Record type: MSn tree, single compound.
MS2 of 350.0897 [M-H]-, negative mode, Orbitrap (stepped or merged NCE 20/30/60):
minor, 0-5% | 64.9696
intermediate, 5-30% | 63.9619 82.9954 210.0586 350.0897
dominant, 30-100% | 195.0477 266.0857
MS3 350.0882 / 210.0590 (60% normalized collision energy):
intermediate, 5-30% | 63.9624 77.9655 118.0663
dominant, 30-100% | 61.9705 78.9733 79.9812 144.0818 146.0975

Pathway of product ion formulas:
C17H20NO3S2-, minus C7H8OS gives C10H12NO2S-
Top-ranked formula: C17H21NO3S2. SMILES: CC(O)(CNS(=O)(=O)c1ccc2c(c1)CCCC2)c1cccs1.
